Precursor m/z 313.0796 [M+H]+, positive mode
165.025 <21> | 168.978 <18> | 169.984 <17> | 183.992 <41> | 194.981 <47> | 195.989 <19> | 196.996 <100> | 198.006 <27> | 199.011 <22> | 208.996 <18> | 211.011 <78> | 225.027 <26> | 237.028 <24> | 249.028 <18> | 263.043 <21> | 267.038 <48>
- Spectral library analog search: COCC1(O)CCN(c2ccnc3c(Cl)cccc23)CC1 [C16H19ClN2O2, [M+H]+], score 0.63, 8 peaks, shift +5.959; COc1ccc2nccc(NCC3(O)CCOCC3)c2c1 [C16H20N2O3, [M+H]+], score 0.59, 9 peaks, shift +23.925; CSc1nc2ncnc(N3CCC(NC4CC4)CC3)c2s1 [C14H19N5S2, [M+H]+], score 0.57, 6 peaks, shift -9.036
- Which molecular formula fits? C12H16N4O2S2
- Major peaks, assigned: 267.038 C10H11N4OS2+, 263.043 C11H11N4S2+, 237.028 C9H9N4S2+, 225.027 C8H9N4S2+, 211.011 C7H7N4S2+, 199.011 C6H7N4S2+, 196.996 C6H5N4S2+, 194.981 C6H3N4S2+
- Which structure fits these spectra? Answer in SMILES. CSc1nc2ncnc(N3CCCC(O)(CO)C3)c2s1
- Instrument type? Bruker timsTOF Pro 2
- Which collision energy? 60 eV
- Collision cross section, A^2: 166.9
